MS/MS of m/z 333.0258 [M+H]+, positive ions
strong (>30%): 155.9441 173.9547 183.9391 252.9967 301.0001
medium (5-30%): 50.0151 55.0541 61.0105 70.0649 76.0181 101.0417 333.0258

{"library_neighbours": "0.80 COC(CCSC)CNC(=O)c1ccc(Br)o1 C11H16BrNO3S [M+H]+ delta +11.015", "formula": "C12H17BrN2O2S", "neutral_losses": "CH4O (methanol) to 301.0001", "smiles": "C(CSC)C(CNC(=O)c1cncc(Br)c1)OC", "instrument": "Orbitrap ID-X, MSn scans merged into one pseudo-MS2", "collision_energy": "merged NCE 15/20/40/60"}
